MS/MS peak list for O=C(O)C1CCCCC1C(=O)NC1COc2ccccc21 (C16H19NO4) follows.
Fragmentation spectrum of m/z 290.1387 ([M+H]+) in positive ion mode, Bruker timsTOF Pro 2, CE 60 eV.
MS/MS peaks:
tall [over 30%]: 91.055
medium [5 to 30%]: 65.040, 79.056, 108.082
short [up to 5%]: 81.071, 109.064, 119.051, 138.037
Ion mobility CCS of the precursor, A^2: 240.2
